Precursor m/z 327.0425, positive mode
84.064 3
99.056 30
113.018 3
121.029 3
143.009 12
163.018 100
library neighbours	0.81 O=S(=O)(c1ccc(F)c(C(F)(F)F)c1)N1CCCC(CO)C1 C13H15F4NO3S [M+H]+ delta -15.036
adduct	[M+H-CH3OH]+
candidate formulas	C11H12F5N4O2P (-1.0 ppm), C12H14F4N2O4S (+1.1 ppm), C8H17ClF2N2O9 (+6.6 ppm); 147 CHNOPSFCl formulas within 10 ppm
formula	C12H14F4N2O4S
fragments	163.018 C4H7N2O3S+, 99.056 C4H7N2O+
name	2-[N-(2-methoxyethyl)-4-fluoro-3-(trifluoromethyl)benzenesulfonamido]acetamide
smiles	COCCN(CC(N)=O)S(=O)(=O)c1ccc(F)c(C(F)(F)F)c1
instrument	Bruker timsTOF Pro 2
collision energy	60 eV
ccs	167.9
